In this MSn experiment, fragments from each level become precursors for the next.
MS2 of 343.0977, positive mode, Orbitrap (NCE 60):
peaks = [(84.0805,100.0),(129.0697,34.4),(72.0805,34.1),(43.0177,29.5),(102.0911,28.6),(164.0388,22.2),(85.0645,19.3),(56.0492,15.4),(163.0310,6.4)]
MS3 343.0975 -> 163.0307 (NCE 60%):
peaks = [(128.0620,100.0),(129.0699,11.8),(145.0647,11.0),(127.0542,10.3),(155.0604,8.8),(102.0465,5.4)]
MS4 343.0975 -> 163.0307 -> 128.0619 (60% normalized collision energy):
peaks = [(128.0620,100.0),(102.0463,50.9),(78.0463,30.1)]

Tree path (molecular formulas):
C16H21Cl2N2O2+ -(C6H13ClN2O2)-> C10H8Cl+ -(Cl)-> C10H8+
adduct: [M+H]+
formula: C16H20Cl2N2O2
smiles: CC1OCCC1NC(=O)NC1CC(c2ccc(Cl)c(Cl)c2)C1
